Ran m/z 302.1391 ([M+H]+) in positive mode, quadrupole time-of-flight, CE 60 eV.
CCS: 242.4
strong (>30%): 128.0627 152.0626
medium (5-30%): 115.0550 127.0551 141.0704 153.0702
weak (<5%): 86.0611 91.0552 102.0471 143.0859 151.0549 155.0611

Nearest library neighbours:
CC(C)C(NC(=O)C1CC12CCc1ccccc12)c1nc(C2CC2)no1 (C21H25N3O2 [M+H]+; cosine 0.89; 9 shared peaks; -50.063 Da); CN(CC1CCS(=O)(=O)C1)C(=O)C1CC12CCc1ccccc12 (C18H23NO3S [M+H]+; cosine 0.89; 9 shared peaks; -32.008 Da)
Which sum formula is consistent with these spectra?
C17H19NO4
Formula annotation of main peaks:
153.0702 C12H9+, 152.0626 C12H8+, 151.0549 C12H7+, 143.0859 C11H11+, 141.0704 C11H9+, 128.0627 C10H8+, 127.0551 C10H7+, 115.0550 C9H7+
From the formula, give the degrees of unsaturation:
9
Which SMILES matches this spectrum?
O=C(O)C1COCCN1C(=O)C1CC12CCc1ccccc12
